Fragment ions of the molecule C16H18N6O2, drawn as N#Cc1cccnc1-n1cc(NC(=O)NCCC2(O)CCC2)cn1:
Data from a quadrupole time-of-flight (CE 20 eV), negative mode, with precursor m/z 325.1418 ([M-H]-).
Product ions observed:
112.040:26[C5H6NO2-] 140.072:174[C7H10NO2-] 157.052:429[C8H5N4-] 184.063:999[C9H6N5-] 210.042:143[C10H4N5O-] 325.141:47[C16H17N6O2-]
